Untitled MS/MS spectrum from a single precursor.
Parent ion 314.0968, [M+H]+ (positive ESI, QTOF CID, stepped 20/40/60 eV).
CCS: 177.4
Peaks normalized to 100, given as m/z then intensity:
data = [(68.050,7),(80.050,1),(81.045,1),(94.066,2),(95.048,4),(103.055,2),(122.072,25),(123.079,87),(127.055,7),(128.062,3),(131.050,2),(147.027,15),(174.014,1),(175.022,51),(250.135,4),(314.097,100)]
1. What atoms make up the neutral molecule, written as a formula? C16H15N3O2S
2. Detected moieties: benzene ring
3. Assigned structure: O=S(=O)(Cc1nc(C2CC2)n[nH]1)c1ccc2ccccc2c1
